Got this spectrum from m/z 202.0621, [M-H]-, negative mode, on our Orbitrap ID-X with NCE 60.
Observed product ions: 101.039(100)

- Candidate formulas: C10H9N3O2 (-0.5 ppm), C7H13ClF3N (+2.5 ppm), C5H10ClN7 (+3.7 ppm)
- Based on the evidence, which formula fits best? C10H9N3O2
- Annotated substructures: carboxylic acid, benzene ring
- SMILES: O=C(O)Cn1cc(-c2ccccc2)nn1
